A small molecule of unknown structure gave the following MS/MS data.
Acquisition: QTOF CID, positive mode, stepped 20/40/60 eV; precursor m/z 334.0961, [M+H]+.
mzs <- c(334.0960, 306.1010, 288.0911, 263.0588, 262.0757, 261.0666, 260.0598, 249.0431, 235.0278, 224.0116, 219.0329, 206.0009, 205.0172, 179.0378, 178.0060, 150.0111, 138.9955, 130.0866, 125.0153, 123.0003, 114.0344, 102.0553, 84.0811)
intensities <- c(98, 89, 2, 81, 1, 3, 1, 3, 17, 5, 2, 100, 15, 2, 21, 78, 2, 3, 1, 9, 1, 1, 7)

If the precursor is [M+H]+, then M = 334.0961 - 1.0073 = 333.0888 Da.
Elemental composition C16H16ClN3O3 (+2.4 ppm, RDBE 10), picked from 76 formulas within 10 ppm.
The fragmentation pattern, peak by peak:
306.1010 C15H17ClN3O2+, loss of carbon monoxide (CO)
263.0588 C13H12ClN2O2+, loss of C3H5NO
206.0009 C10H5ClNO2+, loss of C6H12N2O
178.0060 C9H5ClNO+, loss of C7H12N2O2
150.0111 C8H5ClN+, loss of C8H12N2O3
Best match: CC1C(=O)NCCCN1C(=O)c1coc(-c2ccccc2Cl)n1 [C16H16ClN3O3]
